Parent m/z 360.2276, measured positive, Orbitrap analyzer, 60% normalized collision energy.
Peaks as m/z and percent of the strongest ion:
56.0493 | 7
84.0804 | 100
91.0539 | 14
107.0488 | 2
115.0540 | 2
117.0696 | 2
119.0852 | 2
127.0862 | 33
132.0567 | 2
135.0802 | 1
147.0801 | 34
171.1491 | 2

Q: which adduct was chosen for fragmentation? [M+H]+. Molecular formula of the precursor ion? C20H30N3O3+. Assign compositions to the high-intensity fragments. 147.0801 C10H11O+, 127.0862 C6H11N2O+, 84.0804 C5H10N+. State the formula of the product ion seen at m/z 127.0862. C6H11N2O+. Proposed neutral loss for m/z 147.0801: C10H19N3O2. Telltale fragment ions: 91.0539 = benzyl/tropylium. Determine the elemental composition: C20H29N3O3. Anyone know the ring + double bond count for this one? 8. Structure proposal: COc1cccc2c1CCC2NC(=O)N1CCCC1CN1CCOCC1.
